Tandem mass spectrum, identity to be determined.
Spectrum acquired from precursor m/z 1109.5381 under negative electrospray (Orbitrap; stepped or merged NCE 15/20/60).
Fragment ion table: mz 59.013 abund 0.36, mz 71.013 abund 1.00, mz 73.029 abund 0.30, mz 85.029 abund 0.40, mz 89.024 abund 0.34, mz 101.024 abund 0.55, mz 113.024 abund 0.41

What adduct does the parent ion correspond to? [M+HCOO]-. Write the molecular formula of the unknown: C51H84O23. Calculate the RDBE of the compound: 10. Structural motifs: alcohol, glycoside, steroid-type tetracycle. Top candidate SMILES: CC(CCC1(O)OC2CC3C4CC=C5CC(OC6OC(CO)C(O)C(OC7OC(CO)C(O)C(O)C7O)C6OC6OC(C)C(O)C(O)C6O)CCC5(C)C4CCC3(C)C2C1C)COC1OC(CO)C(O)C(O)C1O. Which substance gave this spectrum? Protogracillin.
